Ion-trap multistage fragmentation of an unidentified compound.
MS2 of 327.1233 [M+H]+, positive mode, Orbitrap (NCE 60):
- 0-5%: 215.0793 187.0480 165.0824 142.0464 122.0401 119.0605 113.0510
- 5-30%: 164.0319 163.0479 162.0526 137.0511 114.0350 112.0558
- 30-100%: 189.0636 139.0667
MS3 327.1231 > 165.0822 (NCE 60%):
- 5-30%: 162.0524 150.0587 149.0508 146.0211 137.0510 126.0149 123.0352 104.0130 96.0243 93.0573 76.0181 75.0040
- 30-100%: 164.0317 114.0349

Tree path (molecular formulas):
C15H15F4N4+ -(C6H5F3N2)-> C9H10FN2+
Question: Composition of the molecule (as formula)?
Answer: C15H14F4N4
Question: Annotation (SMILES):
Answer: Fc1ccc(N2CCN(c3ccc(C(F)(F)F)cn3)CC2)nc1
